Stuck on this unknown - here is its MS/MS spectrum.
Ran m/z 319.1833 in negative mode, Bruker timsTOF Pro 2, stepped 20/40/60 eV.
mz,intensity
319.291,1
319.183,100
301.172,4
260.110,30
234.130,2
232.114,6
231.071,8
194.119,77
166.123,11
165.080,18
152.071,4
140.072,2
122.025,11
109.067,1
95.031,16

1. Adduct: [M-H]-
2. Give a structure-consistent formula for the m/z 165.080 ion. C9H11NO2-
3. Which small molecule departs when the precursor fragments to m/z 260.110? C3H9N
4. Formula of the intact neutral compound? C18H25FN2O2
5. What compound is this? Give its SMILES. C1CCC(CC(=O)NC(C)C)(C(=O)NCc2ccc(F)cc2)C1
